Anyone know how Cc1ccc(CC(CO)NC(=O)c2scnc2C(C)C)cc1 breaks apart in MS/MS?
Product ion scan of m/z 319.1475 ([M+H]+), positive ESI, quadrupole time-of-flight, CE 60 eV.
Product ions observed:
84.999 <4>
85.011 <5>
86.007 <6>
99.027 <7>
105.071 <9>
112.022 <100>
113.030 <65>
126.038 <4>
128.054 <24>
